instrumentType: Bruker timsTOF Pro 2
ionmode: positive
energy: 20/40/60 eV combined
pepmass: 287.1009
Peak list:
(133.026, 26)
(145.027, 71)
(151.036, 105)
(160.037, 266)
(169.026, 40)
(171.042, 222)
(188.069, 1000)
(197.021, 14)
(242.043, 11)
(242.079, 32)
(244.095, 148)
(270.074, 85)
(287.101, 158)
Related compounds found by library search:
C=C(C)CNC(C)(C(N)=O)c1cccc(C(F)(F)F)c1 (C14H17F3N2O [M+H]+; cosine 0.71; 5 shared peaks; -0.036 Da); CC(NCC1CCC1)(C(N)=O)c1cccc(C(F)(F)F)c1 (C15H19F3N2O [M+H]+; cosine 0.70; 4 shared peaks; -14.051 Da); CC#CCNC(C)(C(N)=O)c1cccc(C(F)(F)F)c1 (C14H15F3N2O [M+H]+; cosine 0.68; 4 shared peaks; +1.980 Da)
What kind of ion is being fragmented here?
[M+H]+
Anyone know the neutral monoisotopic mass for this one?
286.0929
Elemental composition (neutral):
C13H13F3N2O2
Can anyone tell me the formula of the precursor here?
C13H14F3N2O2+
Annotated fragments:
270.074 C13H11F3NO2+; 244.095 C12H13F3NO+; 188.069 C9H9F3N+; 171.042 C9H6F3+; 160.037 C7H5F3N+
Annotated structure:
CCN1C(=O)CC(C(N)=O)C1c1cc(F)c(F)c(F)c1
State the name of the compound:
1-ethyl-5-oxo-2-(3,4,5-trifluorophenyl)pyrrolidine-3-carboxamide
